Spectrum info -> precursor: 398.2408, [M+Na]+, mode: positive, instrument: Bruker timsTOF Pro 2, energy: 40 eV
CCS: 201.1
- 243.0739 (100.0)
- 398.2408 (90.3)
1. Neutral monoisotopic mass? 375.2522
2. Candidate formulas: C16H34ClN7O (+0.6 ppm), C21H33N3O3 (-1.6 ppm), C14H30FN9O2 (+2.5 ppm), C14H33N9OS (-3.5 ppm), C17H37N5S2 (+6.8 ppm); 20 CHNOPSFCl formulas within 10 ppm
3. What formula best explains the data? C21H33N3O3
4. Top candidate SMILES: COCC(=O)Nc1cccc(CNC(=O)N2CCC(C)(C)CC(C)(C)C2)c1
